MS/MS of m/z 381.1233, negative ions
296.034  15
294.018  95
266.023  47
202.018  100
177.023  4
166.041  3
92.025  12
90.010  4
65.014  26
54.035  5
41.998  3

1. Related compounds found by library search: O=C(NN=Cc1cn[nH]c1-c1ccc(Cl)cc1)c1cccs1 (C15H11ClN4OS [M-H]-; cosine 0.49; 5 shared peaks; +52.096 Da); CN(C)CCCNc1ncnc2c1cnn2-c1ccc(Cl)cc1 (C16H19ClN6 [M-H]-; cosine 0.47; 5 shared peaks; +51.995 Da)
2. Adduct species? [M-H]-
3. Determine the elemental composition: C19H19ClN6O
4. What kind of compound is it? Isoquinolines and derivatives
5. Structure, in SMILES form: CC(CN(C)C)Oc1nc(Nc2cc3cccc(Cl)c3cn2)cnc1C#N
6. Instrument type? Orbitrap ID-X
7. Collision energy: NCE 60
